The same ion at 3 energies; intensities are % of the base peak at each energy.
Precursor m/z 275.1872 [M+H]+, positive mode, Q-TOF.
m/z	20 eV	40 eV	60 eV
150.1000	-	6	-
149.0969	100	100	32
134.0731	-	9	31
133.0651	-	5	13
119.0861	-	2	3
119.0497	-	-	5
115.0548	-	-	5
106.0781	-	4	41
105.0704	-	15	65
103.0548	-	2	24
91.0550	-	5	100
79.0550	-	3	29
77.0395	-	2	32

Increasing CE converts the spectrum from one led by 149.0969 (C10H13O+) to one led by 91.0550 (C7H7+).
FRAGMENTS: 149.0969 C10H13O+, 133.0651 C9H9O+, 106.0781 C8H10+, 105.0704 C8H9+, 103.0548 C8H7+, 91.0550 C7H7+, 77.0395 C6H5+
FORMULA: C15H22N4O
SMILES: COc1c(C)cc(CN(C)Cc2cn(C)nn2)cc1C
